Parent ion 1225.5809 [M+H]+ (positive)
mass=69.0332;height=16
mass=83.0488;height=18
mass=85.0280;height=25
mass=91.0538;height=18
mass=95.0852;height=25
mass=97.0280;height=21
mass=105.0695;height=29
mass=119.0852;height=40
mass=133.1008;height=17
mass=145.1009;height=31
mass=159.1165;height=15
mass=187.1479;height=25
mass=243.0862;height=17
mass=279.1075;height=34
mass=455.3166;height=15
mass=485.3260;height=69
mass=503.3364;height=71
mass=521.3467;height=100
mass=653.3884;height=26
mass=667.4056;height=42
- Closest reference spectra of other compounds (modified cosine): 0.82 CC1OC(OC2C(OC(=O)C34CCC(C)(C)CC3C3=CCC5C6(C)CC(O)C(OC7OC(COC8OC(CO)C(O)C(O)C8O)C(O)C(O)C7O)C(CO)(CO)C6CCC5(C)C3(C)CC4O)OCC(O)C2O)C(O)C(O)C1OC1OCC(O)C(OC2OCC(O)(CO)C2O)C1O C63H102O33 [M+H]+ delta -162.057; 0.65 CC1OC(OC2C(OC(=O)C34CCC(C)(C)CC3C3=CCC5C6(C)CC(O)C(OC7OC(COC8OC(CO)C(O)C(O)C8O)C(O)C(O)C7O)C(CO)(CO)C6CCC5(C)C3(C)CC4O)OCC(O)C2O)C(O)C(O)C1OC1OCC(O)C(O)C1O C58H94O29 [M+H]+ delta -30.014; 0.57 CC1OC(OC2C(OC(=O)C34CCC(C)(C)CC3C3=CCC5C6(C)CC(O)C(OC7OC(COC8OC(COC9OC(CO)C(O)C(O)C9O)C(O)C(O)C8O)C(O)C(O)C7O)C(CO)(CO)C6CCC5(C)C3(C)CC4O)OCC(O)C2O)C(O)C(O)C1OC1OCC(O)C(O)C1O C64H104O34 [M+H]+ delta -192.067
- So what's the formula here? C57H92O28
- Elemental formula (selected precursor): C57H93O28+
- If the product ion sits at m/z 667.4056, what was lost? C21H34O17
- Can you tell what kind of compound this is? Prenol lipids / Terpene glycosides
- Biosynthetic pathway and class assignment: Terpenoids / Triterpenoids / Oleanane triterpenoids
- Compound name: Platycodin D
- Any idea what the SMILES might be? CC1OC(OC2C(OC(=O)C34CCC(C)(C)CC3C3=CCC5C6(C)CC(O)C(OC7OC(CO)C(O)C(O)C7O)C(CO)(CO)C6CCC5(C)C3(C)CC4O)OCC(O)C2O)C(O)C(O)C1OC1OCC(O)C(OC2OCC(O)(CO)C2O)C1O
- Which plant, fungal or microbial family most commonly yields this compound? Campanulaceae
- MS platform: Orbitrap ID-X
- Which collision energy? stepped or merged NCE 15/20/60
